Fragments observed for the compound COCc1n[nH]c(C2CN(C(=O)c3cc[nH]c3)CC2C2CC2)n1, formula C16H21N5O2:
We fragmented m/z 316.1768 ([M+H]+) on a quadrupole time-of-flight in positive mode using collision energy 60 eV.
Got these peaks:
m/e,Intensity,assignment
94.029,100,C5H4NO+
133.076,12,C8H9N2+
133.064,7,
162.104,7,C9H12N3+
147.080,5,
80.050,5,C5H6N+
79.054,4,C6H7+
121.077,3,C7H9N2+
122.097,3,C8H12N+
92.050,3,C6H6N+
108.081,3,C7H10N+
94.065,2,C6H8N+
82.066,2,C5H8N+
93.059,2,C6H7N+
77.039,2,C6H5+
Collision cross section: 175.8
